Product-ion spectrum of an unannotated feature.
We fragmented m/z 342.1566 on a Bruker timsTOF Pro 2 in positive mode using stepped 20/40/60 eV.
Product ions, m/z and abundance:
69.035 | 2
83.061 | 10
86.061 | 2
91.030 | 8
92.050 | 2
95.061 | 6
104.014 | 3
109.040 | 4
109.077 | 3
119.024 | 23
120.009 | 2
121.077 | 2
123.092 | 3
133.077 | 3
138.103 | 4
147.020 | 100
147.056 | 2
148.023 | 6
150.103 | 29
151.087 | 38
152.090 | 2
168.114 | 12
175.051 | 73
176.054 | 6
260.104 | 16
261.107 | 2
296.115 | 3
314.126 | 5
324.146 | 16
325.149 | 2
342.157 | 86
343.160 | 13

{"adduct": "[M+H]+", "precursor_ion": "C17H20N5O3+", "fragments": "324.146 C17H18N5O2+; 260.104 C13H14N3O3+; 175.051 C9H7N2O2+; 168.114 C8H14N3O+; 151.087 C8H11N2O+; 150.103 C8H12N3+; 147.020 C7H3N2O2+; 119.024 C6H3N2O+", "neutral_losses": "H2O (water) to 324.146", "formula": "C17H19N5O3", "smiles": "CCc1noc2ncc(C(=O)NC3CCOC3c3ccnn3C)cc12"}
